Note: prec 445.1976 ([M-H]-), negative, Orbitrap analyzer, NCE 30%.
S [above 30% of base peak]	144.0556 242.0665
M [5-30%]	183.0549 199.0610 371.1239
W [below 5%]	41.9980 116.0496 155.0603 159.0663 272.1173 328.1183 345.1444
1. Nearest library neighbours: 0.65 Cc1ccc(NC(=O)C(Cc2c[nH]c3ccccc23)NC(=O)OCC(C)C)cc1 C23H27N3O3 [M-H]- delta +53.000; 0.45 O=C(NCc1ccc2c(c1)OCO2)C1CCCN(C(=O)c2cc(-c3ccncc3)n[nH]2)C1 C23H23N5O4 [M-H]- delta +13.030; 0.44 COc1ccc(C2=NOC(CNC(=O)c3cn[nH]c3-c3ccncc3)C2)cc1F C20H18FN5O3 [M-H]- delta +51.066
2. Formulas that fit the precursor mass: C17H31FN8OS2 (+0.6 ppm), C19H27ClN10O (-2.0 ppm), C16H36ClN4O6P (-2.7 ppm), C24H26N6O3 (-3.9 ppm), C21H35O8P (-4.7 ppm); 84 CHNOPSFCl formulas within 5 ppm
3. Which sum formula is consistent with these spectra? C24H26N6O3
4. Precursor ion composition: C24H25N6O3-
5. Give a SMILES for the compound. CC(C)(C)OC(=O)NC(Cc1c[nH]c2ccccc12)C(=O)NNc1ncnc2ccccc12
